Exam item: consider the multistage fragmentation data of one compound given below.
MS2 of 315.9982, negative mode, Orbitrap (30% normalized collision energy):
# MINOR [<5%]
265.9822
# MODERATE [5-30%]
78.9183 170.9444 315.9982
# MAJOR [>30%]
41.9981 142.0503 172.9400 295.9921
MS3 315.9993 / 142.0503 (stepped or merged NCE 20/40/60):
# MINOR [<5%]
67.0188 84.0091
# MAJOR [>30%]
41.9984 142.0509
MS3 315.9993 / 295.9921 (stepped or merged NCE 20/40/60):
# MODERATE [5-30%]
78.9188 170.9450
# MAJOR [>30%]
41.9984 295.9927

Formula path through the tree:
C12H12BrFNO3-, minus C6H4BrF gives C6H8NO3-
C12H12BrFNO3-, minus FH gives C12H11BrNO3-
Question: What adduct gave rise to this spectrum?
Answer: [M-H]-
Question: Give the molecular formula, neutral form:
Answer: C12H13BrFNO3
Question: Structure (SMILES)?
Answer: O=C(NC1(CO)CCOC1)c1ccc(Br)cc1F
